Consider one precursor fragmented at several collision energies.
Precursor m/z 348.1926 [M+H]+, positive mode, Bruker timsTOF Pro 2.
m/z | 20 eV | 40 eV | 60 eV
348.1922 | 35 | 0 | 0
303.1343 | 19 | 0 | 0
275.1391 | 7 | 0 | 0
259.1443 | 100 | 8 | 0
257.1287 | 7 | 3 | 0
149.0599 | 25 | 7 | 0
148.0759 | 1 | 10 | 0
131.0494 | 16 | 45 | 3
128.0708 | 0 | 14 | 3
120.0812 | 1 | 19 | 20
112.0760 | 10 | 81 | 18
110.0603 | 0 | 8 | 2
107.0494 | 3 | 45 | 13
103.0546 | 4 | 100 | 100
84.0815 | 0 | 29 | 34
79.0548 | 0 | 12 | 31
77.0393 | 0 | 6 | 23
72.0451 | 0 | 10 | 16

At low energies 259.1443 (C15H19N2O2+) dominates the spectrum; 103.0546 (C8H7+) does so at high energies.
fragments: 303.1343 C16H19N2O4+; 259.1443 C15H19N2O2+; 149.0599 C9H9O2+; 148.0759 C9H10NO+; 131.0494 C9H7O+; 128.0708 C6H10NO2+; 120.0812 C8H10N+; 112.0760 C6H10NO+
formula: C18H25N3O4
smiles: CN(C)C(=O)N1CCC(C(=O)NCC(C(=O)O)c2ccccc2)CC1
name: 3-{[1-(dimethylcarbamoyl)piperidin-4-yl]formamido}-2-phenylpropanoic acid
